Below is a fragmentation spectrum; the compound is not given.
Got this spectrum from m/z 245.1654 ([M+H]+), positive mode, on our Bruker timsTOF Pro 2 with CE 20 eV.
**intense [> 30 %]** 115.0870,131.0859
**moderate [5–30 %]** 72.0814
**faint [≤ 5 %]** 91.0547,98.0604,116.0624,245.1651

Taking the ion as [M+H]+, the neutral mass is 245.1654 - 1.0073 = 244.1581 Da.
How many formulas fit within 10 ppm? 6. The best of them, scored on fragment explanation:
C15H20N2O +2.3 ppm, 100%
C12H21FN2O2 -2.4 ppm, 31%
C10H20F4N2 +7.6 ppm, 6%
C8H17FN8 +8.6 ppm, 100%
C15H20N2O and C8H17FN8 tie on the fragments. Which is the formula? C15H20N2O (+2.3 ppm, RDBE 7).
The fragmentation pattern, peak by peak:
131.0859 C10H11+, loss of C5H10N2O
115.0870 C5H11N2O+, loss of C10H10
72.0814 C4H10N+, loss of C11H11NO
Pieces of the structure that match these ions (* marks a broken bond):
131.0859 *C1CCc2c(C)cccc21
115.0870 *NC(=O)N(C)CC=C
72.0814 *N(C)CC=C
The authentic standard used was 3-methyl-1-(4-methyl-2,3-dihydro-1H-inden-1-yl)-3-(prop-2-en-1-yl)urea, C15H20N2O, SMILES C=CCN(C)C(=O)NC1CCc2c(C)cccc21.
